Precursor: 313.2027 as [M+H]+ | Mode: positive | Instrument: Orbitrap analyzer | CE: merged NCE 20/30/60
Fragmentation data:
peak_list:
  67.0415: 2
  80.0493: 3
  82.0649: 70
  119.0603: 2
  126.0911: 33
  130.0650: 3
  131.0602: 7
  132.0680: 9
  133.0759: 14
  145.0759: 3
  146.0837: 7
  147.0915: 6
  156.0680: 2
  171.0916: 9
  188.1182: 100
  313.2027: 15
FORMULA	C18H24N4O
SMILES	Cc1cc(C)n(-c2ccccc2NC(=O)CCC2CCNC2)n1
